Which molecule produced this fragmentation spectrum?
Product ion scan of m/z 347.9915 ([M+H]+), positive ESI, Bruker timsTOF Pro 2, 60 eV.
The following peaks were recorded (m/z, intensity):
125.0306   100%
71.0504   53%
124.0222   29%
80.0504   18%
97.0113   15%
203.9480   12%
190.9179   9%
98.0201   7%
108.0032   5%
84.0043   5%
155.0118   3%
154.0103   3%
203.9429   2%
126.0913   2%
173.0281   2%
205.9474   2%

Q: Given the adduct [M+H]+, what is the neutral mass? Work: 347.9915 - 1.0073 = 346.9842 Da.
Elemental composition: C12H14BrNO4S, +4.4 ppm, RDBE 6.
Main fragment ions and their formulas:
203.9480 C6H7BrNS+, loss of C6H8O4
125.0306 C6H7NS+, loss of C6H8BrO4
124.0222 C6H6NS+, loss of C6H9BrO4
108.0032 C6H4S+, loss of C6H11BrNO4
98.0201 C5H6S+, loss of C7H9BrNO4
97.0113 C5H5S+, loss of C7H10BrNO4
84.0043 C4H4S+, loss of C8H11BrNO4
80.0504 C5H6N+, loss of C7H9BrO4S
71.0504 C4H7O+, loss of C8H8BrNO3S
Annotation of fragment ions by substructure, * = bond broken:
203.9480 *NC(*)Cc1sccc1Br
98.0201 *Cc1sccc1*
97.0113 *Cc1sccc1*
84.0043 *c1ccsc1*
Formula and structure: C12H14BrNO4S; O=C(O)C(Cc1sccc1Br)NC(=O)C1CCCO1
